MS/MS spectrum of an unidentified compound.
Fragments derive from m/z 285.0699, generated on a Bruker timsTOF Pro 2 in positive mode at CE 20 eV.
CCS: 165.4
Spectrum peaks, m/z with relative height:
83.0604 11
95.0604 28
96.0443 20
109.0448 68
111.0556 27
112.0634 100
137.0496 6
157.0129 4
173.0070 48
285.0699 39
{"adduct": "[M+H]+", "formula": "C12H13FN2O3S", "smiles": "Cc1cc(F)cc(S(=O)(=O)NCCc2cnoc2)c1"}
